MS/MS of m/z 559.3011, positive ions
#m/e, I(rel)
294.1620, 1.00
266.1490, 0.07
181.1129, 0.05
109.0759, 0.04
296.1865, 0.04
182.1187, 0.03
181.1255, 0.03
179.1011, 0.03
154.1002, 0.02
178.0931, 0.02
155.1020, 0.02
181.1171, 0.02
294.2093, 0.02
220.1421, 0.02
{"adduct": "[2M+H]+", "formula": "C15H21NO4", "fragments": "182.1187 C10H16NO2+; 181.1129 C10H15NO2+", "smiles": "CC1CN(CCOc2ccccc2C(=O)O)C(C)CO1", "instrument": "Bruker timsTOF Pro 2", "collision_energy": "stepped 20/40/60 eV", "ccs": "237.1"}
